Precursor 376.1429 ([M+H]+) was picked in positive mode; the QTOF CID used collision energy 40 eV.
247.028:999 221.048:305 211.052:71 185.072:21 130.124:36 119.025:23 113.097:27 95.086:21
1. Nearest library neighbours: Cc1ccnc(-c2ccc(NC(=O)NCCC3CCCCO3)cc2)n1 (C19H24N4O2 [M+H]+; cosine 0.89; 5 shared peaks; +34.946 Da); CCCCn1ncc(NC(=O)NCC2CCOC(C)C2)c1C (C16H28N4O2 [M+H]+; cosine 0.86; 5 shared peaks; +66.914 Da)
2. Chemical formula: C19H22ClN3O3
3. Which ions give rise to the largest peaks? 247.028 C12H8ClN2O2+; 221.048 C11H10ClN2O+; 130.124 C7H16NO+
4. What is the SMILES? CCC1(CO)CCCN1C(=O)Nc1ccnc(Oc2ccccc2Cl)c1
